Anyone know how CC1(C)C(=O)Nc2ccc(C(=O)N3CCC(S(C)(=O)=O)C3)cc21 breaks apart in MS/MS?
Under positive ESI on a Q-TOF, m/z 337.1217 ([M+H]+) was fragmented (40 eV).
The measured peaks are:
117.058   2 C8H7N+
132.081   2 C9H10N+
160.076   25 C10H10NO+
173.048   6 C10H7NO2+
188.071   100 C11H10NO2+
CCS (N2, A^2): 180.7
